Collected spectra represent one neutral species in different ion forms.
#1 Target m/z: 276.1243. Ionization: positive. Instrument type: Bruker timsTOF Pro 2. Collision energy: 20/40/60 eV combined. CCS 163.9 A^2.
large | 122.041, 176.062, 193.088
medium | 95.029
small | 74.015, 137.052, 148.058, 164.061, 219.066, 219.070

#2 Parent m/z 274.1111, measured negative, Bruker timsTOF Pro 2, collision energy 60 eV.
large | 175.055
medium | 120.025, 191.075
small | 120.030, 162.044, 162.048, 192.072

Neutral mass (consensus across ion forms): 275.1170 from 276.1243 as [M+H]+, 275.1184 from 274.1111 as [M-H]-
formula: C13H14FN5O
fragments: from the [M-H]- precursor, 191.075 C9H8FN4-; 120.030 C4H2N5-
smiles: C=CCNC(=O)NCc1nc(-c2ccc(F)cc2)n[nH]1
